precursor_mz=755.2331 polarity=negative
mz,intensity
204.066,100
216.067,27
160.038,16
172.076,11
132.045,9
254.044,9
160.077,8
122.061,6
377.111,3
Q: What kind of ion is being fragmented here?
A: [2M-H]-
Q: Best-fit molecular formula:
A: C19H17F3N2O3
Q: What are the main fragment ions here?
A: 204.066 C11H10NO3-; 172.076 C11H10NO-; 160.038 C7H5F3N-
Q: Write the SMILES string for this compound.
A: Cc1ccc(NC(=O)C2CC(=O)N(c3cccc(C(F)(F)F)c3)C2)c(O)c1
Q: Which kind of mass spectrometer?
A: Bruker timsTOF Pro 2
Q: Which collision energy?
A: 60 eV
Q: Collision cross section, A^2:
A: 257.6
